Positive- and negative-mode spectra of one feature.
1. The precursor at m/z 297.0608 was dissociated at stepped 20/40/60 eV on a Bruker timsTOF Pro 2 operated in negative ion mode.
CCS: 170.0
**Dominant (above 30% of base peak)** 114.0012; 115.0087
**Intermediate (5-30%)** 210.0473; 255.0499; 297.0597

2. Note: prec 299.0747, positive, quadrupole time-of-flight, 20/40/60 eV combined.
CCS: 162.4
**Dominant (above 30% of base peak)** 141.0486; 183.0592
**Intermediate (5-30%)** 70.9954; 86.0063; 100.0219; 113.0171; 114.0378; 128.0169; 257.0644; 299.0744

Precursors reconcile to 298.0681 from 297.0608 as [M-H]-; 298.0674 from 299.0747 as [M+H]+.
Formula	C10H14N6OS2
Fragments	from the [M+H]+ precursor, 257.0644 C8H13N6S2+; 183.0592 C8H11N2OS+; 141.0486 C6H9N2S+; 113.0171 C4H5N2S+; 100.0219 C4H6NS+
Smiles	CCN(C(C)=O)c1nc(CSc2nnc(N)[nH]2)cs1
